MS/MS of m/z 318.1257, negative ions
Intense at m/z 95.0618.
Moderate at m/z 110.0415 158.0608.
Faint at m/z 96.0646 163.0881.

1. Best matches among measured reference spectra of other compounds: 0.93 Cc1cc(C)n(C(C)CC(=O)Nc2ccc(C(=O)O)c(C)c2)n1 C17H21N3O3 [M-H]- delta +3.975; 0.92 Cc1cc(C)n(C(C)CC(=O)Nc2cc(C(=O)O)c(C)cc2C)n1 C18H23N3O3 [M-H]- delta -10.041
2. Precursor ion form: [M-H]-
3. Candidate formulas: C16H18FN3O3 (-0.8 ppm), C12H22F4NO2P (+1.7 ppm), C15H23ClFNO3 (-6.5 ppm); 43 CHNOPSFCl formulas within 10 ppm
4. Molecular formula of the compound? C16H18FN3O3
5. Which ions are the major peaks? 158.0608 C10H8NO-, 110.0415 C6H5FN-, 95.0618 C5H7N2-
6. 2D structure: Cc1cc(C)n(C(C)CC(=O)Nc2cc(C(=O)O)ccc2F)n1
7. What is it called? 3-[3-(3,5-dimethyl-1H-pyrazol-1-yl)butanamido]-4-fluorobenzoic acid
8. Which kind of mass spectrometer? Bruker timsTOF Pro 2
9. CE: 40 eV
10. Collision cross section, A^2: 176.8
